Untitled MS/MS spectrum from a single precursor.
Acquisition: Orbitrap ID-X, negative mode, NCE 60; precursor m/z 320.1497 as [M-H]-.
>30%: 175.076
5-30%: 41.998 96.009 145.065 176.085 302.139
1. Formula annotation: C17H23NO5
2. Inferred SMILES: C1(CNC(=O)CCC(=O)O)(c2ccc(OC)cc2)CCOCC1
